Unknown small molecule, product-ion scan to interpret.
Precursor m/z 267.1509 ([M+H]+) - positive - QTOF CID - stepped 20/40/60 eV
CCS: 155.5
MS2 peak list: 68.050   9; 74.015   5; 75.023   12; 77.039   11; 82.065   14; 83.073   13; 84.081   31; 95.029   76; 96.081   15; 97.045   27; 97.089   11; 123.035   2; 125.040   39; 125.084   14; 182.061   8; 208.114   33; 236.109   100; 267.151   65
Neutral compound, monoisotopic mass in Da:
266.1431
The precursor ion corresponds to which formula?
C14H20FN2O2+
Main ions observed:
236.109 C13H15FNO2+, 208.114 C12H15FNO+, 125.040 C7H6FO+, 95.029 C6H4F+, 84.081 C5H10N+
m/z 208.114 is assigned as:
C12H15FNO+
In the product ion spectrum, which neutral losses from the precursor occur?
CH5N (methylamine) to 236.109
Which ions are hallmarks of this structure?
84.081 = tetrahydropyridinium (piperidine type), 77.039 = phenyl
Elemental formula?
C14H19FN2O2
From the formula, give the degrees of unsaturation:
6
Groups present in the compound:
amide; secondary amine; benzene ring; piperidine; aryl fluoride
Molecular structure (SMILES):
CNC1CCCN(C(=O)COc2cccc(F)c2)C1
